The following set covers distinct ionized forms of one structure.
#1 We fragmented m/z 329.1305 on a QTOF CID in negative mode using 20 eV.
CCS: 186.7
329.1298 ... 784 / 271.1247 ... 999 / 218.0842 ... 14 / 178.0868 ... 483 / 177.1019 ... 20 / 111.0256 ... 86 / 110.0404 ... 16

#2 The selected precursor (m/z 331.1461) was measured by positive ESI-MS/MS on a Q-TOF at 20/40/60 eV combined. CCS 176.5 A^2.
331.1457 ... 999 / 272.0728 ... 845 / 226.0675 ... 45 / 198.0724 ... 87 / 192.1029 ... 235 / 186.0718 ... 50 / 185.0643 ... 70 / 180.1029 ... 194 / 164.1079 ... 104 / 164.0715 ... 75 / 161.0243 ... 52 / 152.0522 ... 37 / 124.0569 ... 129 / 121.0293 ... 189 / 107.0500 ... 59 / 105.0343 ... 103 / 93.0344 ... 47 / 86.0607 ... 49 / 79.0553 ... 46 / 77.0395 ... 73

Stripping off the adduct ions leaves 330.1378 from 329.1305 as [M-H]-, 330.1388 from 331.1461 as [M+H]+.
1. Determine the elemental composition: C18H19FN2O3
2. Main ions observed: from the [M+H]+ precursor, 272.0728 C15H11FNO3+; 198.0724 C13H9FN+; 161.0243 C9H5O3+; 124.0569 C7H7FN+; 86.0607 C4H8NO+
3. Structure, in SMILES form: O(CC(=O)Nc1cccc(F)c1)c1cccc(C(=O)N(C)CC)c1
